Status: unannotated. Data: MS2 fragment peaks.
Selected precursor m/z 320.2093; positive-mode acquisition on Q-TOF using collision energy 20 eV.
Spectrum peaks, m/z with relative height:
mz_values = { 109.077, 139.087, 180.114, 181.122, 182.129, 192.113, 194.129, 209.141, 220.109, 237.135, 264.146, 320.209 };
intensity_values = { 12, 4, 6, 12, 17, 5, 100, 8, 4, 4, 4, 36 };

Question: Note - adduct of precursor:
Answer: [M+H]+
Question: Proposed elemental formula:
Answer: C16H25N5O2
Question: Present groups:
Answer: tertiary amine; morpholine; pyrazole
Question: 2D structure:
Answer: CCn1cc(C2CN(Cc3nc(C(C)(C)C)no3)CCO2)cn1
